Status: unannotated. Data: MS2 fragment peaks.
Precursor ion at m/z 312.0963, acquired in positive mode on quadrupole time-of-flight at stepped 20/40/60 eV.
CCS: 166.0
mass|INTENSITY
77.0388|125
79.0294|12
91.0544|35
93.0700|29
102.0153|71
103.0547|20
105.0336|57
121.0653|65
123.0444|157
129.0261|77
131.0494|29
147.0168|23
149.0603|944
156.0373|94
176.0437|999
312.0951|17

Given [M+H]+, one obtains M = 312.0963 - 1.0073 = 311.0890 Da.
50 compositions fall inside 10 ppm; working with C14H12F3N3O2 (+2.8 ppm; RDBE 9).
Working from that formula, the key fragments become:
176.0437 C6H5F3N3+, loss of C8H8O2
156.0373 C6H4F2N3+, loss of C8H9FO2
149.0603 C9H9O2+, loss of C5H4F3N3
129.0261 C5H3F2N2+, loss of C9H10FNO2
123.0444 C7H7O2+, loss of C7H6F3N3
121.0653 C8H9O+, loss of C6H4F3N3O
105.0336 C7H5O+, loss of C7H8F3N3O
91.0544 C7H7+, loss of C7H6F3N3O2; benzyl/tropylium
77.0388 C6H5+, loss of C8H8F3N3O2; phenyl
Fragments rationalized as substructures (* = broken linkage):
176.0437 *CNc1nccc(C(F)(F)F)n1
149.0603 *Cc1ccc2c(c1)OCCO2
Solution: N-[(2,3-dihydro-1,4-benzodioxin-6-yl)methyl]-4-(trifluoromethyl)pyrimidin-2-amine (C14H12F3N3O2), SMILES FC(F)(F)c1ccnc(NCc2ccc3c(c2)OCCO3)n1.
